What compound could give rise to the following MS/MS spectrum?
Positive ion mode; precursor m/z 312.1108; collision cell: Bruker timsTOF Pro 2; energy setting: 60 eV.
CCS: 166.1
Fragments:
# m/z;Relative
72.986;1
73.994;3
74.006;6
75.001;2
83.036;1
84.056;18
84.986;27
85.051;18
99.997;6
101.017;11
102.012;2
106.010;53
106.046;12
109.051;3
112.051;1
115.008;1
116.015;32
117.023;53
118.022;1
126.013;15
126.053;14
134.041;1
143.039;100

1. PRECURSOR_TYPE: [M+H]+
2. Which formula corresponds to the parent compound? C10H16F3N5OS
3. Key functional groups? amide; thioether; trifluoromethyl
4. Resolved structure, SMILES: CC(Sc1nnc(N)n1C(C)C)C(=O)NCC(F)(F)F
5. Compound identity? 2-{[5-amino-4-(propan-2-yl)-4H-1,2,4-triazol-3-yl]sulfanyl}-N-(2,2,2-trifluoroethyl)propanamide
